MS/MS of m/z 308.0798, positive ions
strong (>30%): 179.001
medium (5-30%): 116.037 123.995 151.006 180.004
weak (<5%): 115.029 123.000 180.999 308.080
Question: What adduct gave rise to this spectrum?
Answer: [M+H]+
Question: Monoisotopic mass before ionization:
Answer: 307.0724
Question: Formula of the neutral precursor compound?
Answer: C14H14ClN3O3
Question: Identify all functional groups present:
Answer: carboxylic acid, amide, pyridine, pyrrolidine, pyrazole, aryl chloride
Question: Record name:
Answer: 2-(1-{4-chloropyrazolo[1,5-a]pyridine-3-carbonyl}pyrrolidin-2-yl)acetic acid
Question: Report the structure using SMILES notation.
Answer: O=C(O)CC1CCCN1C(=O)c1cnn2cccc(Cl)c12
Question: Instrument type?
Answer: Bruker timsTOF Pro 2
Question: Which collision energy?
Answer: 20/40/60 eV combined
Question: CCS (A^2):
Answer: 163.5
